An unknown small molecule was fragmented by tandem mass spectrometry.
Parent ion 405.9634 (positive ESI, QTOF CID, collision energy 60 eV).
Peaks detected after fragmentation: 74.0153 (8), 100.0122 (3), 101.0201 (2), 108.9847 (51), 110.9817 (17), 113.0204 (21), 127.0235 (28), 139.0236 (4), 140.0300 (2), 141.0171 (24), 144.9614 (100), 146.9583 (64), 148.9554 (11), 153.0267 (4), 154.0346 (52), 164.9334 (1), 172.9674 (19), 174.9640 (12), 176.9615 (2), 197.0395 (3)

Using [M+H]+, the arithmetic 405.9634 - 1.0073 gives 404.9561 Da for M.
Taking C14H7Cl2F2N3O3S from the 156 candidates at 10 ppm (+2.0 ppm error, RDBE 11).
Identify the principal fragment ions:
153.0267 C7H3F2N2+, loss of C7H5Cl2NO3S
113.0204 C6H3F2+, loss of C8H5Cl2N3O3S
Hence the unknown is O=S(=O)(Nc1nnc(-c2ccc(F)c(F)c2)o1)c1cc(Cl)cc(Cl)c1, corresponding to C14H7Cl2F2N3O3S.
Isomeric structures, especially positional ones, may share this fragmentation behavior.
